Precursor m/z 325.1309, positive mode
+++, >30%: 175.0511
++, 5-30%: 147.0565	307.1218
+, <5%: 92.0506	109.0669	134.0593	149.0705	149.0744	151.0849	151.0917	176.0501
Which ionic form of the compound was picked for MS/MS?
[M+H]+
Monoisotopic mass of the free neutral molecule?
324.1222
Which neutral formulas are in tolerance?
C12H19F3N4OS (+1.4 ppm), C10H21F4N2O3P (+3.2 ppm), C9H21ClN8OS (-3.5 ppm), C17H16N4O3 (+4.3 ppm), C13H22ClFN2O4 (-4.9 ppm); 48 CHNOPSFCl formulas within 10 ppm
What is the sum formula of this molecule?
C17H16N4O3
Proposed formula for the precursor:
C17H17N4O3+
Total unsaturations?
12
Inferred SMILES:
c1(NC(=O)c2ccc3c(c2)[nH]c(=O)n3C)cccc(NC(C)=O)c1
MS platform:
Bruker timsTOF Pro 2
Which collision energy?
40 eV
CCS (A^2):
146.0
